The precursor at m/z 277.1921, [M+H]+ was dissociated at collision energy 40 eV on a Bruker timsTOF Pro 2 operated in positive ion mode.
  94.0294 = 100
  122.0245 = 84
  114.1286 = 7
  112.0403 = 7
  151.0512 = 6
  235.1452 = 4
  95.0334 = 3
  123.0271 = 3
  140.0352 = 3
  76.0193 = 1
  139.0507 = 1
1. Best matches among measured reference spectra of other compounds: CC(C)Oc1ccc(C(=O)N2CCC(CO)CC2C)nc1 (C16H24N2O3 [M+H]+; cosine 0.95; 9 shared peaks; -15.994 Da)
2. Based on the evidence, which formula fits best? C16H24N2O2
3. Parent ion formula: C16H25N2O2+
4. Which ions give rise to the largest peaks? 235.1452 C13H19N2O2+; 151.0512 C7H7N2O2+; 122.0245 C6H4NO2+; 114.1286 C7H16N+; 94.0294 C5H4NO+
5. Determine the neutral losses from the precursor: C3H6 (propene) to 235.1452
6. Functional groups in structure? amide; pyridine
7. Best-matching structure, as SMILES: CCC1(CC)CN(C(=O)c2ccc(OC(C)C)cn2)C1
